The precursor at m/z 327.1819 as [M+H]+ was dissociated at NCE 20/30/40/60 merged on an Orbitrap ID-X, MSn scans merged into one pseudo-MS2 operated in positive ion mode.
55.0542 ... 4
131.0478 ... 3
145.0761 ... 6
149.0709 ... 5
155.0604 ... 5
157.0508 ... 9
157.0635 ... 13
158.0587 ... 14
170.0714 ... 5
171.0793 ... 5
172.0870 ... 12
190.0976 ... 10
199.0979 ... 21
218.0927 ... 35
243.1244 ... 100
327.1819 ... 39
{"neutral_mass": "326.1743", "formula": "C18H22N4O2", "fragments": "243.1244 C13H15N4O+; 199.0979 C11H11N4+; 172.0870 C10H10N3+; 170.0714 C10H8N3+; 158.0587 C8H6N4+; 157.0635 C9H7N3+; 157.0508 C8H5N4+; 155.0604 C10H7N2+", "smiles": "n1ccc(C(=O)N2CCOCC23CCC3)c2[nH]c(CC3CC3)nc12"}
